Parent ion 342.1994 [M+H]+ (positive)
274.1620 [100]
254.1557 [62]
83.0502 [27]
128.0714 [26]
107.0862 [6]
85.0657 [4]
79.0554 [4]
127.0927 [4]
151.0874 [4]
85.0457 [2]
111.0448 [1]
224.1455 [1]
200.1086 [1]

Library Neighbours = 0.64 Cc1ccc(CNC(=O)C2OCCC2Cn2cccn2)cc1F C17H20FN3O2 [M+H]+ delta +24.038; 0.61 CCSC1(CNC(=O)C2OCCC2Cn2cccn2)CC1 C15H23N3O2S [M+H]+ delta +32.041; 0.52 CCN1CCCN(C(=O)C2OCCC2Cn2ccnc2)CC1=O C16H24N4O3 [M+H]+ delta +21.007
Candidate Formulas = C18H29FNO2P (+0.4 ppm), C17H25F2N3O2 (+1.9 ppm), C11H27N5O7 (+3.2 ppm), C16H27N3O5 (-8.6 ppm); 31 CHNOPSFCl formulas within 10 ppm
Formula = C17H25F2N3O2
Precursor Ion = C17H26F2N3O2+
Smiles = O=C(NCCC1CCC(F)(F)CC1)C1OCCC1Cn1cccn1
Instrument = Bruker timsTOF Pro 2
Collision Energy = 40 eV
Ccs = 180.0
